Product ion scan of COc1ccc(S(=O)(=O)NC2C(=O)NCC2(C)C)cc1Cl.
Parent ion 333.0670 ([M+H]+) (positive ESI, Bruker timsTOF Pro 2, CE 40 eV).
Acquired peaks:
mz,intensity,formula
188.9779,100,C7H6ClO2S+
141.0109,67,C7H6ClO+
157.0059,44,C5H5N2O2S+
111.0004,36,C6H4Cl+
125.9874,32,
77.0396,31,C6H5+
169.0171,16,
204.9726,16,C7H6ClO3S+
113.0161,11,
160.9828,6,C6H6ClOS+
107.0134,6,
72.0822,4,C4H10N+
CCS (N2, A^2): 174.3
